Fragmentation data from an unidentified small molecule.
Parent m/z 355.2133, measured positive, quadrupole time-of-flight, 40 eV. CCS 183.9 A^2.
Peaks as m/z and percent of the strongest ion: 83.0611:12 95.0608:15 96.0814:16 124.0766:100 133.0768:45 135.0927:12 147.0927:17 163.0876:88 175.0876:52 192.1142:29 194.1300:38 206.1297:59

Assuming [M+H]+, subtracting the adduct gives 355.2133 - 1.0073 = 354.2060 Da for the neutral.
Within 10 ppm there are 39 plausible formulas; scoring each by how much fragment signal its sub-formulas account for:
C20H26N4O2 +1.3 ppm, 100%
C17H27FN4O3 -2.0 ppm, 100%
C13H23FN10O +5.6 ppm, 100%
C17H30N4O2S -8.3 ppm, 100%
Result: C20H26N4O2 (+1.3 ppm, RDBE 10). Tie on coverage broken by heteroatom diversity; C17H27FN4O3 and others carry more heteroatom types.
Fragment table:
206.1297 C11H16N3O+, loss of C9H11NO
194.1300 C10H16N3O+, loss of C10H11NO
192.1142 C10H14N3O+, loss of C10H13NO
175.0876 C10H11N2O+, loss of C10H16N2O
163.0876 C9H11N2O+, loss of C11H16N2O
133.0768 C8H9N2+, loss of C12H18N2O2
124.0766 C7H10NO+, loss of C13H17N3O
For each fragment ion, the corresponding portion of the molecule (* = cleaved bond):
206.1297 *CC1CCC(=O)N(C)C1c1nccn1C
194.1300 *C1CCC(=O)N(C)C1c1nccn1C
192.1142 *C1CCC(=O)N(C)C1c1nccn1C
124.0766 *CC1CCC(=O)N(C)C1*
Record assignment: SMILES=Cc1ccccc1CC(=O)NCC1CCC(=O)N(C)C1c1nccn1C; formula=C20H26N4O2
